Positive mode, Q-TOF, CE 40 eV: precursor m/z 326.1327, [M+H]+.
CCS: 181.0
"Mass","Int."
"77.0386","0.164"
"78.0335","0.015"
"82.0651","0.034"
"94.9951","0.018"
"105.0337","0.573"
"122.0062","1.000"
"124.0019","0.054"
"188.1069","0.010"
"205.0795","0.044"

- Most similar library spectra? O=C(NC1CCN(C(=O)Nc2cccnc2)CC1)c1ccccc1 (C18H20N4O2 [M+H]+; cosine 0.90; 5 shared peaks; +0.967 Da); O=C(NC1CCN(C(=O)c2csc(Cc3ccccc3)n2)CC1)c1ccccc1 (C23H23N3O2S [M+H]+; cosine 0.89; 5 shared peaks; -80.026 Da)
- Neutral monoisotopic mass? 325.1249
- Elemental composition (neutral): C18H19N3OS
- Substructure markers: 105.0337 = benzoyl; 77.0386 = phenyl
- Proposed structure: N#Cc1csc(CN2CCC(NC(=O)c3ccccc3)CC2)c1
